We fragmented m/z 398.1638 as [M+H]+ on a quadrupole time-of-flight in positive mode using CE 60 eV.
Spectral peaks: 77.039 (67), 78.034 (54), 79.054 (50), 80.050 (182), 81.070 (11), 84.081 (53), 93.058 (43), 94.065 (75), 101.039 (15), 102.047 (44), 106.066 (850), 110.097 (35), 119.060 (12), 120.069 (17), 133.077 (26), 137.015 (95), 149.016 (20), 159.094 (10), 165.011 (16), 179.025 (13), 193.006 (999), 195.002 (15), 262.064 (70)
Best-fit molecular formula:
C22H24ClN3O2
Notes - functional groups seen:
amide, tertiary amine, benzene ring, pyridine, piperidine, furan, aryl chloride
Which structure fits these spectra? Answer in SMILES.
Cc1c(C(=O)NC2CCN(C(C)c3ccncc3)CC2)oc2ccc(Cl)cc12
